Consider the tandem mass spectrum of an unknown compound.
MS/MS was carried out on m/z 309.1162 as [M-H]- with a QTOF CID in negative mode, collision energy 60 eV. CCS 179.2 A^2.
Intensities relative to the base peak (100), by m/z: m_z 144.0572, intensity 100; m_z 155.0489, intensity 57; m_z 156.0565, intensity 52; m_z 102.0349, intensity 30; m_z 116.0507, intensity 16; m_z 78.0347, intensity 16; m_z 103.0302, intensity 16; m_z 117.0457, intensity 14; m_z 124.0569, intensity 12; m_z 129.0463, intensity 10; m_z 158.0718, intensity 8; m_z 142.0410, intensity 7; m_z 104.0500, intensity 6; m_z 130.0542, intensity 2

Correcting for [M-H]-, the parent compound comes out at 309.1162 + 1.0073 = 310.1235 Da.
Tolerance 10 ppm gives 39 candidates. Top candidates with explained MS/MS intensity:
C17H15FN4O +1.6 ppm, 100%
C14H16F2N4O2 -2.1 ppm, 100%
C10H12F2N10 +6.5 ppm, 100%
C12H18N6O2S +7.4 ppm, 100%
Equal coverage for C17H15FN4O and C10H12F2N10 in the MS/MS; the formula we report is C17H15FN4O (+1.6 ppm, RDBE 12).
Annotated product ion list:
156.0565 C9H6N3-, loss of C8H8FNO
144.0572 C8H6N3-, loss of C9H8FNO
116.0507 C8H6N-, loss of C9H8FN3O
102.0349 C7H4N-, loss of C10H10FN3O
78.0347 C5H4N-, loss of C12H10FN3O
Fragment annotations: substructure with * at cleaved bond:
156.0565 *Cn1nccc1-c1ccncc1
144.0572 *n1nccc1-c1ccncc1
102.0349 *Nc1ccc(C)c(*)c1
78.0347 *c1ccncc1
Identified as N-(3-fluoro-4-methylphenyl)-2-[5-(pyridin-4-yl)-1H-pyrazol-1-yl]acetamide (C17H15FN4O); SMILES: Cc1ccc(NC(=O)Cn2nccc2-c2ccncc2)cc1F
